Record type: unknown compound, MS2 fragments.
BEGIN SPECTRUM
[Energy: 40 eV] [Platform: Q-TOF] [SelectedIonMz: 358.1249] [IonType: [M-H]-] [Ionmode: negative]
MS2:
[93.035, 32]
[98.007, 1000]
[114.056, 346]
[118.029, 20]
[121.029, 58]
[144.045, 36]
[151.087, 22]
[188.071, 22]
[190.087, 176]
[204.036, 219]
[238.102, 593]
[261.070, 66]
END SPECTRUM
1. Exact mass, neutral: 359.1304
2. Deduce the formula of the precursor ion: C18H20N3O3S-
3. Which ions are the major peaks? 238.102 C11H16N3OS-, 204.036 C10H8N2OS-, 98.007 C4H4NS-
4. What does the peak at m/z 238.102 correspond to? C11H16N3OS-
5. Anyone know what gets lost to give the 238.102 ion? C7H4O2
6. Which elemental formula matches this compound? C18H21N3O3S
7. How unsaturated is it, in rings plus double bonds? 10
8. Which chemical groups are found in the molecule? amide; phenol; benzene ring; pyrrolidine; thiazole
9. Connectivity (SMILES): Cc1csc(C(C)NC(=O)C2CCCN2C(=O)c2ccccc2O)n1
